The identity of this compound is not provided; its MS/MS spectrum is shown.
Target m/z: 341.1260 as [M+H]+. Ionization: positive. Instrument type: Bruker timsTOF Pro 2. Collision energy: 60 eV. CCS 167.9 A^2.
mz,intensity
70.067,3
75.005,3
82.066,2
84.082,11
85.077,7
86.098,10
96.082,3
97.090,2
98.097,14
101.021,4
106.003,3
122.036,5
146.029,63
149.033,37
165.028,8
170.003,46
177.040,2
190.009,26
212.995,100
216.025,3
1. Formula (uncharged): C12H19F3N4O2S
2. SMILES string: C1N(C)CCN(S(=O)(=O)c2cn(C)nc2C(F)(F)F)C1(C)C
